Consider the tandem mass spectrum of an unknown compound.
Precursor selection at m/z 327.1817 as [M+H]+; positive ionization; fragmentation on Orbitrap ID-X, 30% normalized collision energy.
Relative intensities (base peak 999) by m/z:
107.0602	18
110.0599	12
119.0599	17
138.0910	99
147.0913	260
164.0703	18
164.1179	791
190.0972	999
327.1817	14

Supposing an [M+H]+ ion, M works out to 327.1817 - 1.0073 = 326.1744 Da.
How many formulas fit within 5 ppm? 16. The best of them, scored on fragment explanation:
C18H22N4O2 +0.5 ppm, 100%
C15H23FN4O3 -3.1 ppm, 100%
C13H23ClN8 +3.1 ppm, 95%
Tied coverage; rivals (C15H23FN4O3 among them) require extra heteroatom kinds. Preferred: C18H22N4O2, +0.5 ppm, RDBE 10.
Fragment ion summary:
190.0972 C10H12N3O+, loss of C8H11NO
164.1179 C9H14N3+, loss of C9H9NO2
147.0913 C9H11N2+, loss of C9H12N2O2
138.0910 C8H12NO+, loss of C10H11N3O
Cleavage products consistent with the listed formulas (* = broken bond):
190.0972 *C(=O)NC1CCN(c2ccccn2)C1
164.1179 *NC1CCN(c2ccccn2)C1
147.0913 *C1CCN(c2ccccn2)C1
138.0910 *Nc1cccc(OCC)c1
Conclusion: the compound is CCOc1cccc(NC(=O)NC2CCN(c3ccccn3)C2)c1, formula C18H22N4O2.
